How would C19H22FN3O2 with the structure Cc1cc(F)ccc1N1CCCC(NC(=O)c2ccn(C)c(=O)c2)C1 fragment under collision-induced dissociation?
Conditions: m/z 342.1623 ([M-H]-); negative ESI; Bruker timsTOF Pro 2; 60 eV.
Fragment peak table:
80.0513 100 | 104.0504 3 | 108.0461 76 | 124.0571 9 | 175.0479 3
CCS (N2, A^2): 189.9
